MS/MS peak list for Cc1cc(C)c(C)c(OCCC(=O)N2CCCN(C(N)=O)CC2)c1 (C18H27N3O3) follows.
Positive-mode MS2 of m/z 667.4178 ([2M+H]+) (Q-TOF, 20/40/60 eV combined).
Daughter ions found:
101.1078 8 C5H13N2+; 127.0876 3 C6H11N2O+;
144.1144 2 C6H14N3O+; 155.1183 6 C8H15N2O+;
181.0975 3 C9H13N2O2+; 183.1138 4 C9H15N2O2+;
198.1249 20 C9H16N3O2+; 217.0872 3;
291.2056 11 C17H27N2O2+; 317.1862 26 C18H25N2O3+;
334.2120 100 C18H28N3O3+
CCS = 242.1
